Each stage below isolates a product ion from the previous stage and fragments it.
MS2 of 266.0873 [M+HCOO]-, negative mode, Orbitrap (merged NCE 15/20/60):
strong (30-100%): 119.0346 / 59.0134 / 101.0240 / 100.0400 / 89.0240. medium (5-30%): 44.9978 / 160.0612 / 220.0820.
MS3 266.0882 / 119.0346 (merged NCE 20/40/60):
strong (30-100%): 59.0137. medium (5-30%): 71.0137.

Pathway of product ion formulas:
C9H16NO8-, minus C5H9NO4 gives C4H7O4-
Formula: C8H15NO6
Class: Organic oxygen compounds > Organooxygen compounds > Carbohydrates and carbohydrate conjugates
Smiles: CC(=O)NC1C(O)OC(CO)C(O)C1O
